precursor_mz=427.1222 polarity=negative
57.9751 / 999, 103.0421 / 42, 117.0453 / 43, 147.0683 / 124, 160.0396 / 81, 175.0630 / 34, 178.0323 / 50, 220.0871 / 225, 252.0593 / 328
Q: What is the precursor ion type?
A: [M-H]-
Q: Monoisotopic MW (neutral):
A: 428.1307
Q: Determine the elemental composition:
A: C24H20N4O2S
Q: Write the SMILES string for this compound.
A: c1cc(C(=O)CSc2nnc(-c3ccccc3)n2-c2ccccc2)ccc1NC(C)=O
Q: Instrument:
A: Orbitrap ID-X
Q: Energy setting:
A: NCE 60
